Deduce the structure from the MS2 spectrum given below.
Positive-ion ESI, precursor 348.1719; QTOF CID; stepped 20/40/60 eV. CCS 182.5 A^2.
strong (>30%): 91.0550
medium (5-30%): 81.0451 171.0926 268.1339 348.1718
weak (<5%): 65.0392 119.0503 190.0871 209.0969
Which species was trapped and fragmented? [M+H]+
Neutral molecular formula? C21H21N3O2
Compound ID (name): N-[(1-benzyl-1H-pyrazol-4-yl)methyl]-N-methyl-2,3-dihydro-1-benzofuran-2-carboxamide
Deduced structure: CN(Cc1cnn(Cc2ccccc2)c1)C(=O)C1Cc2ccccc2O1
